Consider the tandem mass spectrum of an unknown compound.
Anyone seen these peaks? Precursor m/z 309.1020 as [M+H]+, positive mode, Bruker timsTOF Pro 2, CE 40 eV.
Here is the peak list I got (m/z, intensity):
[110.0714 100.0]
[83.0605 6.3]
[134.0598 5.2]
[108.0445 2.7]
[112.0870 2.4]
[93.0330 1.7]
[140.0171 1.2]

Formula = C13H16N4O3S
Groups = amide; aniline nitrogen; sulfonamide; benzene ring; pyrazole
Smiles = CC(=O)Nc1ccc(S(=O)(=O)Nc2cc(C)nn2C)cc1
